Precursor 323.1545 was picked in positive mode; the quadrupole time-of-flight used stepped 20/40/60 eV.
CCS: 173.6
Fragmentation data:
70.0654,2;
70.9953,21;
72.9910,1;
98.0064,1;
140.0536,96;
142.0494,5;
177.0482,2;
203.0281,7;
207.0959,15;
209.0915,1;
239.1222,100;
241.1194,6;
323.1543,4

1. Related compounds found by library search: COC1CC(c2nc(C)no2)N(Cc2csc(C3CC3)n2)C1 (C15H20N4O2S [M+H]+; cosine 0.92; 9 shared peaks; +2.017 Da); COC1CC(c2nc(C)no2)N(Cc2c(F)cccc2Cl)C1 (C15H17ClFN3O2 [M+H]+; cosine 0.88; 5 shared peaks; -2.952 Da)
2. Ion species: [M+H]+
3. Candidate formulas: C16H28Cl2O2 (+1.8 ppm), C15H22N4O2S (+2.7 ppm), C14H27ClN2O2S (-3.0 ppm), C7H18F4N8O2 (-5.2 ppm), C12H26N4O2S2 (-7.7 ppm); 39 CHNOPSFCl formulas within 10 ppm
4. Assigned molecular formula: C15H22N4O2S
5. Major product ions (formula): 239.1222 C12H19N2OS+; 207.0959 C11H15N2S+; 140.0536 C7H10NS+
6. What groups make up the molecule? methoxy, tertiary amine, pyrrolidine, thiazole
7. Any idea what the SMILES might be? O(C)C1CC(c2nc(C)no2)N(Cc2csc(C(C)C)n2)C1
